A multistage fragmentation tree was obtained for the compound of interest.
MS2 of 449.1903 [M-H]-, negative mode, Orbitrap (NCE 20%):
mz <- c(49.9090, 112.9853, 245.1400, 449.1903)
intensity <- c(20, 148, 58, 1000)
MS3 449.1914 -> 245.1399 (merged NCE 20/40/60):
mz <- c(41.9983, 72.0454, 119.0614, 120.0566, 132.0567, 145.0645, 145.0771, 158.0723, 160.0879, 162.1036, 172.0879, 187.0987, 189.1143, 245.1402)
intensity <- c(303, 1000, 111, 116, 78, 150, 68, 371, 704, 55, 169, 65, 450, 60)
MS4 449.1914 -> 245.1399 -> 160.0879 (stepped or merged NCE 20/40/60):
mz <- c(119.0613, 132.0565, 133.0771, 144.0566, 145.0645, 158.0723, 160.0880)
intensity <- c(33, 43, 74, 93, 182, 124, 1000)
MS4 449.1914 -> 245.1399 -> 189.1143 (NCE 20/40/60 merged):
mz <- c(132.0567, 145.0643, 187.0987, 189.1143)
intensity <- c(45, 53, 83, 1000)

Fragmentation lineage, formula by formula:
C21H24F3N6O2- -(C8H7F3N2O)-> C13H17N4O- -(C4H7NO)-> C9H10N3-
C21H24F3N6O2- -(C8H7F3N2O)-> C13H17N4O- -(C3H4O)-> C10H13N4-
- Predicted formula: C21H25F3N6O2
- Identify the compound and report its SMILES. CCC(=O)N1CCC(Nc2ncnc3c2CN(c2cnc(OC)c(C(F)(F)F)c2)CC3)C1
- What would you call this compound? Leniolisib
